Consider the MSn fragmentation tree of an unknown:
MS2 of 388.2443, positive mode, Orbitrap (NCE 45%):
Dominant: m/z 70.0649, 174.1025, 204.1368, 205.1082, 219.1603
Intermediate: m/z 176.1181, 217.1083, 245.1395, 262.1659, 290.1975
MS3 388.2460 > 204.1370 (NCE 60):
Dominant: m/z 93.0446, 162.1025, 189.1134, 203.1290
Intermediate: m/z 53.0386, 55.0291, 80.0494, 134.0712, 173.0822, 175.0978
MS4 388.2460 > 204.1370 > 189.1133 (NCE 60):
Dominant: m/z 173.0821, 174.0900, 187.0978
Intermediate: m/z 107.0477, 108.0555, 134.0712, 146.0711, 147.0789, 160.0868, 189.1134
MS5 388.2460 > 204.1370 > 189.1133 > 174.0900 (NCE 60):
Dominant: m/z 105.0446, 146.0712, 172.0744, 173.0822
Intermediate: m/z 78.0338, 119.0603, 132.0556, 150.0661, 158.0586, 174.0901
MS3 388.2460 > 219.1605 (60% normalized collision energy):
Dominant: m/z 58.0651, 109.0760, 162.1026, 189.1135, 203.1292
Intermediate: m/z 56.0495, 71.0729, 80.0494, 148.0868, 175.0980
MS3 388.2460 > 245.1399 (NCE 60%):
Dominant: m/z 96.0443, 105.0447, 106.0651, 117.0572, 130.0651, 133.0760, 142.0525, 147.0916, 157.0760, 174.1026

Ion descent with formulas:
C19H30N7O2+ -(C8H14N3O2)-> C11H16N4+ -(CH3)-> C10H13N4+ -(CH3)-> C9H10N4+
C19H30N7O2+ -(C7H11N3O2)-> C12H19N4+
C19H30N7O2+ -(C6H13N3O)-> C13H17N4O+
Adduct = [M+H]+
Formula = C19H29N7O2
Smiles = CCc1noc(CN(C)C(=O)c2nc(C)c(C)c(N3CCC(N(C)C)C3)n2)n1
